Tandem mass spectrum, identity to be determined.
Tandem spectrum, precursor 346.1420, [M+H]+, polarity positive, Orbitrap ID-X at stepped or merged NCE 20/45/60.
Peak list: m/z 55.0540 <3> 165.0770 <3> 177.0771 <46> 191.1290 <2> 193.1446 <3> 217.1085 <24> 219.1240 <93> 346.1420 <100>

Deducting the [M+H]+ adduct from the precursor gives 346.1420 - 1.0073 = 345.1347 Da.
Mass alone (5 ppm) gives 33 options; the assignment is C17H20ClN5O, error -2.6 ppm, RDBE 10.
Peak-by-peak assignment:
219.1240 C11H15N4O+, loss of C6H6ClN
217.1085 C11H13N4O+, loss of C6H8ClN
193.1446 C10H17N4+, loss of C7H4ClNO
177.0771 C8H9N4O+, loss of C9H12ClN
165.0770 C7H9N4O+, loss of C10H12ClN
Explained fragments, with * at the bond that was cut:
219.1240 *C(=O)Nc1c(C)nc(N2CCCC2)nc1C
217.1085 *C(=O)Nc1c(C)nc(N2CCCC2)nc1C
193.1446 *Nc1c(C)nc(N2CCCC2)nc1C
165.0770 *NC(=O)Nc1c(C)nc(*)nc1C
Taken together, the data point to Cc1nc(N2CCCC2)nc(C)c1NC(=O)Nc1ccccc1Cl (C17H20ClN5O).
Isomeric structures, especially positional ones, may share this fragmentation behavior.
